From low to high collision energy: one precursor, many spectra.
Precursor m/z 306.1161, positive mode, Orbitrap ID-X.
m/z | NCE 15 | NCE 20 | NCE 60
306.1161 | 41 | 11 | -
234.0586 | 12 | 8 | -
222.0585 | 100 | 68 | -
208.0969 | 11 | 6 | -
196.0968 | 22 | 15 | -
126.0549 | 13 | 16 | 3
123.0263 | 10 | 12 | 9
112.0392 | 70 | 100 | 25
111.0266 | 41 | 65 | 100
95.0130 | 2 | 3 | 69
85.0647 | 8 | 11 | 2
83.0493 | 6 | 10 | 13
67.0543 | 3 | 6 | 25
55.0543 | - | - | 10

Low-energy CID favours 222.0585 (C11H12NO2S+), whereas high-energy CID favours 111.0266 (C6H7S+).
Adduct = [M+H]+
Formula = C16H19NO3S
Smiles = O=C(c1ccco1)N(CCc1cccs1)C1CCOCC1
